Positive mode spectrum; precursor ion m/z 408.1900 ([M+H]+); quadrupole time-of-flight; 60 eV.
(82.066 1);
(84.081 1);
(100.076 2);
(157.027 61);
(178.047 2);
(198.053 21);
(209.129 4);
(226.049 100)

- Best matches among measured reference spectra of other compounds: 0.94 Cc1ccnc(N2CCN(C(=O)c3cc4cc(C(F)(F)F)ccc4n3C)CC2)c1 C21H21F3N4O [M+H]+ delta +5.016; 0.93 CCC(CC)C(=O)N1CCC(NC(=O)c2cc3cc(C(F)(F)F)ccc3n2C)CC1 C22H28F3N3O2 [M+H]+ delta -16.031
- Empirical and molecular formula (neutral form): C21H24F3N3O2
- Which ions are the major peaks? 226.049 C11H7F3NO+, 209.129 C11H17N2O2+, 198.053 C10H7F3N+
- What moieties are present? amide, lactam, benzene ring, indole, piperidine, trifluoromethyl
- Connectivity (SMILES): Cn1c(C(=O)N2CCCC(N3CCCCC3=O)C2)cc2cc(C(F)(F)F)ccc21
